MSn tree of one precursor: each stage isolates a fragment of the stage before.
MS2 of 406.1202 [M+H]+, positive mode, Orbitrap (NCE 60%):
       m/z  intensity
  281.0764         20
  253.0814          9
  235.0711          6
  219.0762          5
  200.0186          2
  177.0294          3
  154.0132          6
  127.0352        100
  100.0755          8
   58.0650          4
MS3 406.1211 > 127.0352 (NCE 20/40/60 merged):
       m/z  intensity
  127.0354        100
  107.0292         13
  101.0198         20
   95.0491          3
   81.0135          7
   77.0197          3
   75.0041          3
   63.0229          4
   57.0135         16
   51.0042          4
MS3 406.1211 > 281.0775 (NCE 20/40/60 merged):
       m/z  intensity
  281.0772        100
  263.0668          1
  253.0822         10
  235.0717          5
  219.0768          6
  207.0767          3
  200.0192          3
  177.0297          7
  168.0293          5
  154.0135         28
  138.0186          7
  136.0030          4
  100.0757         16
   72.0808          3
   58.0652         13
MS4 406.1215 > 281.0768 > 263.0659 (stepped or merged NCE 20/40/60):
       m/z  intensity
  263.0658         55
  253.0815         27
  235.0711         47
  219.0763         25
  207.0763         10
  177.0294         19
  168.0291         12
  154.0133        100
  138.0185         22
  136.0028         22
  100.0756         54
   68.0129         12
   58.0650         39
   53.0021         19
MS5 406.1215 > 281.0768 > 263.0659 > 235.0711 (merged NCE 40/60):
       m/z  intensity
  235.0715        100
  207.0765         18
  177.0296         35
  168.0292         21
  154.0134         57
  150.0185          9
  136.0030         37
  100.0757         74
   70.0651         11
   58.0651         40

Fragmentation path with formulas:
C19H18F2N3O5+ -(C12H13N3O5)-> C7H5F2+
Formula: C19H17F2N3O5
Class: Organoheterocyclic compounds > Pyridines and derivatives > Pyridinecarboxylic acids and derivatives
Name: Cabotegravir
Smiles: O=c1c(C(=O)NCc2ccc(F)cc2F)cn2c(c1O)C(=O)N1C(C)COC1C2
